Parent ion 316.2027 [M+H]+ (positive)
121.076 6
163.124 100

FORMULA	C18H25N3O2
PRECURSOR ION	C18H26N3O2+
FRAGMENTS	163.124 C10H15N2+; 121.076 C7H9N2+
SMILES	COc1ccc(CNC2CCCc3cn(C(C)C)nc32)cc1O
INSTRUMENT	Bruker timsTOF Pro 2
COLLISION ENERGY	20 eV
CCS	182.2
